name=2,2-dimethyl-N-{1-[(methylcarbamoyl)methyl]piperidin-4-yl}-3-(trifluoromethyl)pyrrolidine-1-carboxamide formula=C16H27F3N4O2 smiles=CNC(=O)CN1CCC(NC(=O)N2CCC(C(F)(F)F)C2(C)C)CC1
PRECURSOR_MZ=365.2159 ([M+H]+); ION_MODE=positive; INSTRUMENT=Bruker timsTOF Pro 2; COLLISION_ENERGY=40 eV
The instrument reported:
[96.0813, 0.077](C6H10N+) [101.0712, 0.024](C4H9N2O+) [111.0608, 0.020](C7H8F+) [131.0672, 0.038](C7H9F2+) [132.0629, 0.070](C6H8F2N+) [139.0870, 1.000](C7H11N2O+) [152.0688, 0.809](C6H9F3N+) [155.1186, 0.041](C8H15N2O+) [168.1001, 0.025](C7H13F3N+) [194.0794, 0.099](C8H11F3NO+) [198.1243, 0.425](C9H16N3O2+) [263.1373, 0.034](C12H18F3N2O+) [277.1526, 0.029](C13H20F3N2O+)
